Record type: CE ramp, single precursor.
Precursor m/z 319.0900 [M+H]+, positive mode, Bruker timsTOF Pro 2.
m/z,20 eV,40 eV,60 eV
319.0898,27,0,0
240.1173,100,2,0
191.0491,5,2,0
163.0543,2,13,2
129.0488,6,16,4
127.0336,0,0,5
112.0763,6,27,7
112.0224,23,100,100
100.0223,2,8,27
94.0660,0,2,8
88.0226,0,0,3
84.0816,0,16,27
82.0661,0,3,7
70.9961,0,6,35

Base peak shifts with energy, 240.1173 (C11H18N3OS+) first, then 112.0224 (C5H6NS+) at the top of the ramp.
What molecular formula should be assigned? C11H18N4O3S2. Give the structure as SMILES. Cc1ncc(CNC(=O)C2CCN(S(N)(=O)=O)CC2)s1. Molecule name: N-[(2-methyl-1,3-thiazol-5-yl)methyl]-1-sulfamoylpiperidine-4-carboxamide.
